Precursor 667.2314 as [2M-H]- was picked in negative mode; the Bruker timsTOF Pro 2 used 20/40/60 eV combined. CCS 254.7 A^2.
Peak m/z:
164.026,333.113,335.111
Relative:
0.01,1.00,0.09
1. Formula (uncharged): C16H19ClN4O2
2. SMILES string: Cc1c(Cl)cccc1N1CCN(C(=O)c2cc(O)n(C)n2)CC1
